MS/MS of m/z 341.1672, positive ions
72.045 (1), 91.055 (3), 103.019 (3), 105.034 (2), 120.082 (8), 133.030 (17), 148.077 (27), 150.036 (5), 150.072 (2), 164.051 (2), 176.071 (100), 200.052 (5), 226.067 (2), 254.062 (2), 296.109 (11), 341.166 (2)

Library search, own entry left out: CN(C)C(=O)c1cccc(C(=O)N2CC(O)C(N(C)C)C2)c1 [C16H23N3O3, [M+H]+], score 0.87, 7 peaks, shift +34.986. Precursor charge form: [M+H]+. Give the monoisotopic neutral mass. 340.1587. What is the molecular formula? C20H21FN2O2. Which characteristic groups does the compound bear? amide; benzene ring; aryl fluoride. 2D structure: CC1Cc2cccc(F)c2N(C(=O)c2cccc(C(=O)N(C)C)c2)C1. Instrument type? Bruker timsTOF Pro 2. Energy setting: 40 eV.
